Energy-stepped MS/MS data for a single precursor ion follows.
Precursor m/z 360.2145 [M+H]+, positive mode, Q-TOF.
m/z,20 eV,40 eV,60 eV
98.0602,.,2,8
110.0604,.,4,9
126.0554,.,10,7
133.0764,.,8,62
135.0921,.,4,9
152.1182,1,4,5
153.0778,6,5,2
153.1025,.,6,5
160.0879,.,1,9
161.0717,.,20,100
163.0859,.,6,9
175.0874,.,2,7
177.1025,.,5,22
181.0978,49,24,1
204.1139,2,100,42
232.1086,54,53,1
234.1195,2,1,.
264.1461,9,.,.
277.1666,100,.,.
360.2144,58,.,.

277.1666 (C14H21N4O2+) is most intense at low collision energy but is overtaken by 161.0717 (C9H9N2O+) at high collision energy.
FRAGMENTS	277.1666 C14H21N4O2+; 232.1086 C12H14N3O2+; 204.1139 C11H14N3O+; 181.0978 C9H13N2O2+; 177.1025 C10H13N2O+; 161.0717 C9H9N2O+; 133.0764 C8H9N2+
FORMULA	C17H25N7O2
SMILES	CCN1C(=O)CC(C(=O)NCCn2cnnc2C)C1c1cnn(C)c1C
